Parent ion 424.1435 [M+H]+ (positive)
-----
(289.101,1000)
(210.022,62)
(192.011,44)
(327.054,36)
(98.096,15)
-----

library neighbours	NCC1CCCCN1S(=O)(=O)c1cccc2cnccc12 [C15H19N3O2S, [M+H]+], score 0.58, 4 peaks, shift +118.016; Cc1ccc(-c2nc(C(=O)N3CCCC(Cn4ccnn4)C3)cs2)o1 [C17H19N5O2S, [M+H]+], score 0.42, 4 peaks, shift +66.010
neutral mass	423.1365
candidate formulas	C21H21N5O3S (-0.7 ppm), C24H17F4N3 (+0.9 ppm), C17H27Cl2F4NO2 (+1.7 ppm); 90 CHNOPSFCl formulas within 5 ppm
formula	C21H21N5O3S
fragments	289.101 C15H17N2O2S+, 192.011 C9H6NO2S+
smiles	O=S(=O)(c1cccc2cccnc12)N1CCC(COc2ccc3nccn3n2)CC1
instrument	Orbitrap ID-X
collision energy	30% (normalized)
